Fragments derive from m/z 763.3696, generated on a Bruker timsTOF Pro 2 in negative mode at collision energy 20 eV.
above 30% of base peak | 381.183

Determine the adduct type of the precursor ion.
[2M-H]-
Enter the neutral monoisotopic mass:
382.1893
From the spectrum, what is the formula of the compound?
C22H26N2O4
Fragment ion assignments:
381.183 C22H25N2O4-
Calculate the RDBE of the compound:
11
